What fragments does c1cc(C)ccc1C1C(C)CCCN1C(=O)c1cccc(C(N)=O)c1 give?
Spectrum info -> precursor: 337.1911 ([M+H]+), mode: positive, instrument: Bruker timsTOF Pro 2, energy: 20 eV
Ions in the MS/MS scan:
(105.0705 0.30) / (119.0863 0.04) / (131.0863 0.11) / (148.0401 1.00) / (165.0666 0.29)
(173.1333 0.52) / (177.0667 0.09) / (245.1293 0.18) / (337.1919 0.73)
CCS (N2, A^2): 186.1
